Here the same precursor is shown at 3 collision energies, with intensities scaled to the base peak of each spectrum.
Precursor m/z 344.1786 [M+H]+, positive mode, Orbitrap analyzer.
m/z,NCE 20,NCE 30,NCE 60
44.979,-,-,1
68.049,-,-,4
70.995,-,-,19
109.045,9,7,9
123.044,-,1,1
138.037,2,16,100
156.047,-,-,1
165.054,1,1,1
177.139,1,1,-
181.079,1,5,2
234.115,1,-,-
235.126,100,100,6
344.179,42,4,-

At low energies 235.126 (C13H19N2S+) dominates the spectrum; 138.037 (C7H8NS+) does so at high energies.
Annotate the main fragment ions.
235.126 C13H19N2S+; 138.037 C7H8NS+
What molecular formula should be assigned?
C19H25N3OS
SMILES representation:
Cc1cccc(OCC2CCCN(Cc3csc(C4CC4)n3)C2)n1
